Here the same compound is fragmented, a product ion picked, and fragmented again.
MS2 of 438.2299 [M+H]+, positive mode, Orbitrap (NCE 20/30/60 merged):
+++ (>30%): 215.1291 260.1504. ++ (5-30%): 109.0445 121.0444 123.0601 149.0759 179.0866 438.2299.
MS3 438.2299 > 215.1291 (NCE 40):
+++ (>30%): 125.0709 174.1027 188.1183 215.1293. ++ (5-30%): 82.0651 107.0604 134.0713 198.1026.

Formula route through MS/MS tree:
C24H29FN5O2+ -(C12H14FNO2)-> C12H15N4+
{"formula": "C24H28FN5O2", "smiles": "Cc1cc(C)nc(-n2nc(C)c(CC(=O)NC3(c4ccc(F)cc4)CCOCC3)c2C)n1"}
